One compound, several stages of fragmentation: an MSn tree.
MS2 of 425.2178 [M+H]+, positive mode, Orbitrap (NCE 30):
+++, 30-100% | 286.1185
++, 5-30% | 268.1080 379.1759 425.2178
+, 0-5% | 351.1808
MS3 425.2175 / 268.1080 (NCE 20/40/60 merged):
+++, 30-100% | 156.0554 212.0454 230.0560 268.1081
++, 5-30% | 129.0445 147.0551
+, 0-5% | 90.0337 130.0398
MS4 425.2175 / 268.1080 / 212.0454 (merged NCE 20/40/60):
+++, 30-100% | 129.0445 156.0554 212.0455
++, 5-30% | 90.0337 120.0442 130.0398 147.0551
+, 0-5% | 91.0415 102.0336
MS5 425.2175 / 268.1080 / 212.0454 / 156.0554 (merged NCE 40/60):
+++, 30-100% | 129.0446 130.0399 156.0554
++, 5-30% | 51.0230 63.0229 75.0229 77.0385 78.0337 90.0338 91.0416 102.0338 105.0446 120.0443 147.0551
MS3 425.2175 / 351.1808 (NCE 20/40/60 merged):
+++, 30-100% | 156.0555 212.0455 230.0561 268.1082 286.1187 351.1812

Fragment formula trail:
C23H29N4O4+, minus C8H15NO2 gives C15H14N3O2+, minus C4H8 gives C11H6N3O2+, minus C2O2 gives C9H6N3+
C23H29N4O4+, minus C3H6O2 gives C20H23N4O2+
{"formula": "C23H28N4O4", "smiles": "CCOC(=O)C1CCCN(C(=O)c2cc3c(=O)n(CC(C)C)c4ccccc4n3n2)C1", "name": "ETHYL 1-[5-(2-METHYLPROPYL)-4-OXO-4H,5H-PYRAZOLO[1,5-A]QUINOXALINE-2-CARBONYL]PIPERIDINE-3-CARBOXYLATE"}
